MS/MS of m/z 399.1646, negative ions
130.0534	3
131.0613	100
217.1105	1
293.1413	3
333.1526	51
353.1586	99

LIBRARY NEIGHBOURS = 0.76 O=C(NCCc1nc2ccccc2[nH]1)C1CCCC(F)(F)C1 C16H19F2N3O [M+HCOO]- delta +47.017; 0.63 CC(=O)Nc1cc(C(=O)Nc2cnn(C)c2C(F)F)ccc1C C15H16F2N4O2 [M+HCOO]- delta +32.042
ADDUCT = [M+HCOO]-
FORMULA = C17H21F3N4O
FRAGMENTS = 353.1586 C17H20F3N4O-, 333.1526 C17H19F2N4O-, 293.1413 C17H17N4O-, 131.0613 C8H7N2-
GROUPS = urea; benzene ring; piperidine; imidazole; trifluoromethyl
SMILES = Cc1nc2ccccc2n1CCNC(=O)N1CCCC(C(F)(F)F)C1
NAME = N-[2-(2-methyl-1H-1,3-benzodiazol-1-yl)ethyl]-3-(trifluoromethyl)piperidine-1-carboxamide
INSTRUMENT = Bruker timsTOF Pro 2
COLLISION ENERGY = 20/40/60 eV combined
CCS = 191.3
